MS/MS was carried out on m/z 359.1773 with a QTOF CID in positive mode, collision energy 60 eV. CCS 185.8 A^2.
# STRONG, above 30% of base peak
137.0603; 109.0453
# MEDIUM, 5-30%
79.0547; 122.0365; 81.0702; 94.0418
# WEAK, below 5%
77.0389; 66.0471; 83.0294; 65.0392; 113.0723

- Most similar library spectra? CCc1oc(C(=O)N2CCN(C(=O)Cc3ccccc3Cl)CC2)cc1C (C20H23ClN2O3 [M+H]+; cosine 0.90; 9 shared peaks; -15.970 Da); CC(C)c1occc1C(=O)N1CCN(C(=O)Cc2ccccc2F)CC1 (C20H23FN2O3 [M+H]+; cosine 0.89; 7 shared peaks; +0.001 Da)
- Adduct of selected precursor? [M+H]+
- Proposed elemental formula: C20H23FN2O3
- What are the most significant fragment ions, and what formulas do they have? 137.0603 C8H9O2+, 109.0453 C7H6F+, 79.0547 C6H7+
- What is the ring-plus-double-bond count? 10
- Groups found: amide, benzene ring, piperazine, furan, aryl fluoride
- Give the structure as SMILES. CCc1cc(C)c(C(=O)N2CCN(C(=O)Cc3ccccc3F)CC2)o1
